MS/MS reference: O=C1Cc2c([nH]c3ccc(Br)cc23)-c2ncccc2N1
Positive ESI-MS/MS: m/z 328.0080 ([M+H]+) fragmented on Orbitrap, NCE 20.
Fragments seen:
m/z 249.0899 (8.6)[C15H11N3O+]  m/z 300.0133 (6.5)[C14H11BrN3+]  m/z 328.0082 (100.0)[C15H11BrN3O+]
